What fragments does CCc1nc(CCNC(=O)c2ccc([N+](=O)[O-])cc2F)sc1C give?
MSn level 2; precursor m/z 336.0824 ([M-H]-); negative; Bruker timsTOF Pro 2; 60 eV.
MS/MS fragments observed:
peak_mz  I(rel)  Ion
90.011  0.10
120.010  1.00
140.015  0.21  C6H3FNO2-
